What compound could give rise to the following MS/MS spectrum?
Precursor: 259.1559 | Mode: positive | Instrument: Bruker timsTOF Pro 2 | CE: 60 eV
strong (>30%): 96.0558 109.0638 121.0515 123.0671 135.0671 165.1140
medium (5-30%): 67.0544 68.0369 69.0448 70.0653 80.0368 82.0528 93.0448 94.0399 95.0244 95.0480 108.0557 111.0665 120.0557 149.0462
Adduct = [M+H]+
Fragments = 135.0671 C6H7N4+, 123.0671 C5H7N4+, 121.0515 C5H5N4+
Formula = C14H18N4O
Groups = amide, aniline nitrogen, pyrrolidine, pyrimidine
Smiles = O=C(Nc1cncnc1N1CCCC1)C1CC=CC1
Name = N-[4-(pyrrolidin-1-yl)pyrimidin-5-yl]cyclopent-3-ene-1-carboxamide
